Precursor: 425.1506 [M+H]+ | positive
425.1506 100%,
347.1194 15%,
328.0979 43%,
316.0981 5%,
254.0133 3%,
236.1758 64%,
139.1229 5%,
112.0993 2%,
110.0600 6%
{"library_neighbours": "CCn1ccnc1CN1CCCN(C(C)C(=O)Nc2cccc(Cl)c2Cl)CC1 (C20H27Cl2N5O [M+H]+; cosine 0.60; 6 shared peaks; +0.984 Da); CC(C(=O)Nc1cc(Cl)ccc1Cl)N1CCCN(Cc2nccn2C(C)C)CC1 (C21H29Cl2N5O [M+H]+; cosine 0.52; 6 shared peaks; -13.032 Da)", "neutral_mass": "424.1433", "candidate_formulas": "C20H26Cl2N4O2 (+0.1 ppm), C22H27F2O2PS (-1.0 ppm), C26H26ClFS (+1.3 ppm), C17H25N6O3PS (-3.1 ppm), C18H31Cl2N2O3P (-3.8 ppm); 107 CHNOPSFCl formulas within 5 ppm", "formula": "C20H26Cl2N4O2", "precursor_ion": "C20H27Cl2N4O2+", "fragments": "328.0979 C15H20Cl2N3O+, 236.1758 C13H22N3O+, 110.0600 C6H8NO+", "rdbe": "9", "smiles": "Cc1nc(CN2CCCN(C(C)C(=O)Nc3cccc(Cl)c3Cl)CC2)oc1C", "instrument": "Orbitrap ID-X", "collision_energy": "NCE 20"}
